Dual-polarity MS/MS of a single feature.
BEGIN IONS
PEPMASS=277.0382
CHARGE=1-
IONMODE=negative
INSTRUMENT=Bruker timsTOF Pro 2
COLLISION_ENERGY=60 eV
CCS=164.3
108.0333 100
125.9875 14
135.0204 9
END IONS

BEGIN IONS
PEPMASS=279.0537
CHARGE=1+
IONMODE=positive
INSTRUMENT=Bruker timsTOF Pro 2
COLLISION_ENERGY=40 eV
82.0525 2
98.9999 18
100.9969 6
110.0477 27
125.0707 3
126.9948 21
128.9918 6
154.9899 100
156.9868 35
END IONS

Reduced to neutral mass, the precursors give 278.0455 from 277.0382 as [M-H]-, 278.0464 from 279.0537 as [M+H]+.
What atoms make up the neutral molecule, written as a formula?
C13H11ClN2O3
Propose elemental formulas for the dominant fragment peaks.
from the [M-H]- precursor, 135.0204 C6H3N2O2-; 125.9875 C6H3ClO-; 108.0333 C5H4N2O-
Predicted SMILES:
c1(NC(=O)c2ccc(O)c(Cl)c2)cccnc1OC
Substance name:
3-chloro-4-hydroxy-N-(2-methoxypyridin-3-yl)benzamide
